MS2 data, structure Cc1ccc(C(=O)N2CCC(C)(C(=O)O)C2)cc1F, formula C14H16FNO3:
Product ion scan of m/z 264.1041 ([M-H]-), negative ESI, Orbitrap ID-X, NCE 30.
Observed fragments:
**Tall (>30%)** 109.0454 [C7H6F-] 152.0510 220.1134 [C13H15FNO-]
**Medium (5-30%)** 41.9981 [CNO-] 264.1032 [C14H15FNO3-]
